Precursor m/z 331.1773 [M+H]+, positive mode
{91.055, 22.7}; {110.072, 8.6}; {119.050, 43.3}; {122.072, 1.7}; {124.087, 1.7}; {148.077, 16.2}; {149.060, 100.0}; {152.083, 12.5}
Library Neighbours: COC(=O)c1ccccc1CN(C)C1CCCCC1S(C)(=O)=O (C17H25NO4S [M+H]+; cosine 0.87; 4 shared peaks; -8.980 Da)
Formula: C17H22N4O3
Fragments: 149.060 C9H9O2+, 119.050 C8H7O+, 91.055 C7H7+
Diagnostic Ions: 91.055 = benzyl/tropylium
Name: 2-(methoxymethyl)-N-methyl-N-{[(2S,3S)-3-(1H-1,2,4-triazol-5-yl)oxolan-2-yl]methyl}benzamide
Smiles: c1n[nH]c(C2CCOC2CN(C)C(=O)c2ccccc2COC)n1
Instrument: Bruker timsTOF Pro 2
Collision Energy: 40 eV
Ccs: 173.2
